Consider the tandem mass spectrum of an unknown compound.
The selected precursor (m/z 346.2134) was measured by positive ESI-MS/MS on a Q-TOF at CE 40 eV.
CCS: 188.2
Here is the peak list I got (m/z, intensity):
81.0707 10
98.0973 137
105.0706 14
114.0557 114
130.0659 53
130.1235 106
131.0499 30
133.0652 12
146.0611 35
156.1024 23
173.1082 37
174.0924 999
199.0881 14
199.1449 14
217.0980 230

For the [M+H]+ case the neutral comes to 346.2134 - 1.0073 = 345.2061 Da.
27 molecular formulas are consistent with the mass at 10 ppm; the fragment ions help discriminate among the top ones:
C19H27N3O3 +2.6 ppm, 98%
C9H25F2N9O3 +3.7 ppm, 83%
C24H27NO -9.1 ppm, 76%
Assigned: C19H27N3O3; ppm error +2.6; rings + double bonds 8.
Fragments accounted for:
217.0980 C12H13N2O2+, loss of C7H15NO
174.0924 C11H12NO+, loss of C8H16N2O2
173.1082 C11H13N2+, loss of C8H15NO3
130.1235 C7H16NO+, loss of C12H12N2O2
130.0659 C9H8N+, loss of C10H20N2O3
114.0557 C5H8NO2+, loss of C14H20N2O
98.0973 C6H12N+, loss of C13H16N2O3
The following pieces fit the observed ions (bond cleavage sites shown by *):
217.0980 *C(=O)NCCN1CCc2ccccc2C1=O
174.0924 *CCN1CCc2ccccc2C1=O
130.1235 *N1CCC(OC)CC1C
98.0973 *C1CCN(*)C(C)C1
The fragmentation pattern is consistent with COC1CCN(C(=O)NCCN2CCc3ccccc3C2=O)C(C)C1, formula C19H27N3O3.
